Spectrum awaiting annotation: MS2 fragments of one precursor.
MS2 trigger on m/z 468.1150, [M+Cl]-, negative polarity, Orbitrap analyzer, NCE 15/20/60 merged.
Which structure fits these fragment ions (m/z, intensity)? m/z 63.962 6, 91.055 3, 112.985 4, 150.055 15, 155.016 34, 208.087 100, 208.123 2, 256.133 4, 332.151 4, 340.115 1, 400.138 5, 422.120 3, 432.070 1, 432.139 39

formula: C24H23N3O3S
rdbe: 15
smiles: Cc1ccc(S(=O)(=O)CCCC(=O)Nc2ccccc2-c2nc3ccccc3[nH]2)cc1
